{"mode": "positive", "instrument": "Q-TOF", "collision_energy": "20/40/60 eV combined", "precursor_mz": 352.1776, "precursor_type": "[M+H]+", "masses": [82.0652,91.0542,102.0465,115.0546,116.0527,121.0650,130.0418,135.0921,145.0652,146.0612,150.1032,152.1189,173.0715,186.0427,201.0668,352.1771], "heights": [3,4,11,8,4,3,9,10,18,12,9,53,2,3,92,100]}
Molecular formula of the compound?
C19H21N5O2
Structure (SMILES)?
COc1cccc(-c2cc(C(=O)N3CCC(c4ncc[nH]4)CC3)[nH]n2)c1
